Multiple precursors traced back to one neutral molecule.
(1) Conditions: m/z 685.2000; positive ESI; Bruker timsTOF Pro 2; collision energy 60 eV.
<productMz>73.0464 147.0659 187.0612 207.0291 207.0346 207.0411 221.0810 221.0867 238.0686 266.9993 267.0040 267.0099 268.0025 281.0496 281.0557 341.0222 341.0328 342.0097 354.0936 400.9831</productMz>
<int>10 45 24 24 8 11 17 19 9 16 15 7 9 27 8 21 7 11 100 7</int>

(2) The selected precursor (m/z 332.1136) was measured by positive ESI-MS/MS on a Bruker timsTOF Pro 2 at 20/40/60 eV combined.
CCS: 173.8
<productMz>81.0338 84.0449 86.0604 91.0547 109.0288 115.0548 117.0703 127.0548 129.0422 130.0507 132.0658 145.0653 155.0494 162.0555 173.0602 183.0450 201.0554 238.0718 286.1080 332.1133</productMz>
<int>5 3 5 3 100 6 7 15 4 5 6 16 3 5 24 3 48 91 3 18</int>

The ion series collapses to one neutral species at 331.1054 from 685.2000 as [2M+Na]+, 331.1063 from 332.1136 as [M+H]+.
Q: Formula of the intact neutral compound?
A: C17H17NO6
Q: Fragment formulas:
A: from the [2M+Na]+ precursor, 354.0936 C17H17NNaO6+; 238.0686 C9H13NNaO5+; 207.0411 C12H8NaO2+; 207.0291 C10H7O5+
Q: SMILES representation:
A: c1(C(=O)N2CCOC(C(=O)O)C2)occc1COc1ccccc1
Q: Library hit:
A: 4-[3-(phenoxymethyl)furan-2-carbonyl]morpholine-2-carboxylic acid
